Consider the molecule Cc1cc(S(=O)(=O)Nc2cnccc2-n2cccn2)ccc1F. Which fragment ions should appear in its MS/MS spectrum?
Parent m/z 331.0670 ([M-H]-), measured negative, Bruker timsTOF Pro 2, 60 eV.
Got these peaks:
[91.029,0.02],[109.046,0.46],[125.041,0.09],[131.049,0.23],[132.057,0.56],[156.044,0.05],[157.052,1.00],[173.008,0.03],[199.067,0.02]
CCS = 170.3
